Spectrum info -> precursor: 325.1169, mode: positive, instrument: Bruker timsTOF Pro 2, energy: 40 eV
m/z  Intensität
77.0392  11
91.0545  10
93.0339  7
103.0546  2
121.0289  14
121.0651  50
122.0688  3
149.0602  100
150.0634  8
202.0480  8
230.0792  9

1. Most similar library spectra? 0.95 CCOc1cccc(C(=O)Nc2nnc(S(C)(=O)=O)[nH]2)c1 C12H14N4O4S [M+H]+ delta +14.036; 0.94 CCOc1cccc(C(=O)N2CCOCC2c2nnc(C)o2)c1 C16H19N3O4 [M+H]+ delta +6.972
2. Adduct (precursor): [M+H]+
3. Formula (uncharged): C16H15F3N2O2
4. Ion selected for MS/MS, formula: C16H16F3N2O2+
5. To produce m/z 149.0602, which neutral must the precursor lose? C7H7F3N2
6. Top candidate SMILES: CCOc1cccc(C(=O)N(CC(F)(F)F)c2ccccn2)c1
